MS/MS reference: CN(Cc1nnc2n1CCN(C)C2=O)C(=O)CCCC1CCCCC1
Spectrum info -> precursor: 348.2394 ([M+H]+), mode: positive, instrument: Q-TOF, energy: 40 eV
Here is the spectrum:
79.0548(0.03) [C6H7+]
93.0702(0.05) [C7H9+]
107.0861(0.05) [C8H11+]
128.0823(0.11)
135.1176(0.17) [C10H15+]
153.0777(0.48) [C6H9N4O+]
196.1198(0.04) [C8H14N5O+]
305.1988(0.07) [C16H25N4O2+]
348.2398(1.00) [C18H30N5O2+]
CCS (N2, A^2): 186.9
